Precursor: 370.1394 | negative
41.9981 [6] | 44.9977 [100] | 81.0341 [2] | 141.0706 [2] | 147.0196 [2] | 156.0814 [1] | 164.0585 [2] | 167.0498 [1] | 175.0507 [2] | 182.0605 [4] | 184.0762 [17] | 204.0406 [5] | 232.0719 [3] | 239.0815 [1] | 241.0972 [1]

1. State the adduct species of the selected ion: [M+HCOO]-
2. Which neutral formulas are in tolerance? C13H19F4N3O2 (-0.4 ppm), C12H24ClN3O5 (+2.3 ppm), C10H23N5O5S (-2.4 ppm), C15H23ClF3NO (-2.6 ppm), C18H19N3O3 (-4.4 ppm); 21 CHNOPSFCl formulas within 5 ppm
3. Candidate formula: C18H19N3O3
4. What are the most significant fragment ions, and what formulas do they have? 204.0406 C9H6N3O3-, 184.0762 C12H10NO-, 182.0605 C12H8NO-, 41.9981 CNO-
5. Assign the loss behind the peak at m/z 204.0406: C10H14O2
6. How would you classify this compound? Organoheterocyclic compounds > Pyridines and derivatives > Pyridinecarboxylic acids and derivatives
7. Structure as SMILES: O=c1c(C(=O)NC)cc(C(=O)NC2CC2)cn1Cc1ccccc1
8. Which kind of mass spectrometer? Orbitrap ID-X
9. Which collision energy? NCE 60
